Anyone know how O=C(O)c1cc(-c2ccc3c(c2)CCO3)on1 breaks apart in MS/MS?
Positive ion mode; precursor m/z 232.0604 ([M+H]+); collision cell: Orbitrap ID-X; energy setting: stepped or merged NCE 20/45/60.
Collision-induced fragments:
dominant (30-100%): m/z 103.054; 158.060; 232.060
intermediate (5-30%): m/z 95.049; 117.057; 130.065; 131.049; 147.044; 159.068; 160.075
minor (0-5%): m/z 55.018; 91.054; 104.049; 115.054; 132.081
